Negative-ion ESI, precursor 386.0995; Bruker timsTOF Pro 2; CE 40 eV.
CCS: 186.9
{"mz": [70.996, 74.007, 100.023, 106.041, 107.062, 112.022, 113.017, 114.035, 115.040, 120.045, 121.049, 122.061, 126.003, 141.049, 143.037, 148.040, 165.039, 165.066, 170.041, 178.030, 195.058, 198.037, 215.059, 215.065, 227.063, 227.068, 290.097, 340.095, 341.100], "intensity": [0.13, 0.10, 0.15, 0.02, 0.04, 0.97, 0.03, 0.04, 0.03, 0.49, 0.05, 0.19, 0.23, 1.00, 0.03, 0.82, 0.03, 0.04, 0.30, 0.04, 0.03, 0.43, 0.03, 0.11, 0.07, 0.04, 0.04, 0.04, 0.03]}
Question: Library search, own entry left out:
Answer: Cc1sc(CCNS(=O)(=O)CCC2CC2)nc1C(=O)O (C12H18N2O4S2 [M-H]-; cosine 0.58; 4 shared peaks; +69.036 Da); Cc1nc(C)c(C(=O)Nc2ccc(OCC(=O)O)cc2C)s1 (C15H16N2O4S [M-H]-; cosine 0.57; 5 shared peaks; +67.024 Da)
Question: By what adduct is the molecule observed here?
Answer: [M+HCOO]-
Question: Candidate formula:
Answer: C15H17F2N3O2S
Question: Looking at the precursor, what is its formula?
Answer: C16H18F2N3O4S-
Question: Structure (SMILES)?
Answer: Cc1nc(C)c(CNC(=O)NCc2cccc(OC(F)F)c2)s1
